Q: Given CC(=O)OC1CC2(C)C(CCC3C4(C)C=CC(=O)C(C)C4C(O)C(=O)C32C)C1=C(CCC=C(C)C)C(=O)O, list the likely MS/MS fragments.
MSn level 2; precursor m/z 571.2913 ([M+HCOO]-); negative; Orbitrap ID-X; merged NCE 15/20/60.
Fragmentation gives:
minor (<5%): [135.0448; 173.0603; 190.0627]
moderate (5-30%): [57.0343; 87.0449; 123.0812; 187.0758; 187.1488; 188.0477; 189.0551; 191.0709; 391.2257; 409.2371; 421.2727; 481.2943]
major (>30%): [59.0135; 121.0655; 203.0706; 465.2626; 525.2839]
